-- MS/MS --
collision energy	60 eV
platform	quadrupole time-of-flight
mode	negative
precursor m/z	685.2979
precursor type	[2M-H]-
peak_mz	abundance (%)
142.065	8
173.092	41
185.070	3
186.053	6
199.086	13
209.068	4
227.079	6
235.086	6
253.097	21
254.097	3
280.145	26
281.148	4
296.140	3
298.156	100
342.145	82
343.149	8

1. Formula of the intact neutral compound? C18H21N3O4
2. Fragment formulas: 342.145 C18H20N3O4-; 298.156 C17H20N3O2-; 280.145 C17H18N3O-; 253.097 C15H13N2O2-; 235.086 C15H11N2O-; 199.086 C12H11N2O-; 173.092 C7H13N2O3-; 142.065 C10H8N-
3. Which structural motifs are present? carboxylic acid, amide, alcohol, tertiary amine, benzene ring, pyrrolidine
4. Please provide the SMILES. CN(CC(=O)O)C1CN(C(=O)c2ccc(-c3ccccc3)[nH]2)CC1O
